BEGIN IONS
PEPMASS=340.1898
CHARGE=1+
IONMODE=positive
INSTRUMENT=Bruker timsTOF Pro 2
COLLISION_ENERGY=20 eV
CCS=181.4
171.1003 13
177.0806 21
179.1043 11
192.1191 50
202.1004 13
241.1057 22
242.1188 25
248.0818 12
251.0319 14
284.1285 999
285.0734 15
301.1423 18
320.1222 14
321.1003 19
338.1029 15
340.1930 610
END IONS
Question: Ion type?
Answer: [M+Na]+
Question: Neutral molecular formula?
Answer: C17H24FN5
Question: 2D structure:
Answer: CC(C)(C)n1nnnc1CN(Cc1cccc(F)c1)C1CCC1
